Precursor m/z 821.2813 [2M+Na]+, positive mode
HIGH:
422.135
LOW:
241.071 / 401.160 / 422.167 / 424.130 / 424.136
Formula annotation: C20H22ClN5O2. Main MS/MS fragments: 422.135 C20H22ClN5NaO2+. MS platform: Bruker timsTOF Pro 2. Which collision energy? 40 eV. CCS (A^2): 286.9.
